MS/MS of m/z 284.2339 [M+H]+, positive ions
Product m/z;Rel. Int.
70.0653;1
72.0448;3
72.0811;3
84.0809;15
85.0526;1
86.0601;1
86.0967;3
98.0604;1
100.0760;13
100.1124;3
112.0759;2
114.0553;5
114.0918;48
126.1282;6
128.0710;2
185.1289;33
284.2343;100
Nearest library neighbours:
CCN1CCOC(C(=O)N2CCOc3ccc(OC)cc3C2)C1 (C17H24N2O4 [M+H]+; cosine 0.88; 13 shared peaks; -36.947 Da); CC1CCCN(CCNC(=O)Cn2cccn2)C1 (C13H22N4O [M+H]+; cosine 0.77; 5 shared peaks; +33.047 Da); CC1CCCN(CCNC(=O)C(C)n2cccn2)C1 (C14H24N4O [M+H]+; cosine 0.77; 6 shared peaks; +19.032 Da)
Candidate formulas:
C15H29N3O2 (+2.3 ppm), C8H26FN9O (+7.7 ppm)
Q: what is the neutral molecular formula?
C15H29N3O2
Major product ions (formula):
185.1289 C9H17N2O2+; 114.0918 C6H12NO+; 84.0809 C5H10N+
Molecular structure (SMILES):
CCN1CCOC(C(=O)NCCN2CCC(C)CC2)C1
Instrument:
Bruker timsTOF Pro 2
CE:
stepped 20/40/60 eV
CCS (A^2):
173.0
